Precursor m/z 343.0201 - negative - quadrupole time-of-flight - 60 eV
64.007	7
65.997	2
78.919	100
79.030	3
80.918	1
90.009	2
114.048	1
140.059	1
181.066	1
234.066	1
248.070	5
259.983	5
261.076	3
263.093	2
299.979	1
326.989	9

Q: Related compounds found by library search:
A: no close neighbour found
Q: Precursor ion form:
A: [M-H]-
Q: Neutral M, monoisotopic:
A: 344.0273
Q: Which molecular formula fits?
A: C15H13BrN4O
Q: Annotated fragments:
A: 326.989 C14H8BrN4O-, 248.070 C14H8N4O-, 78.919 Br-
Q: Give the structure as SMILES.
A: Cc1ccc(C=Cc2nc3c(cnn3C)c(=O)[nH]2)cc1Br
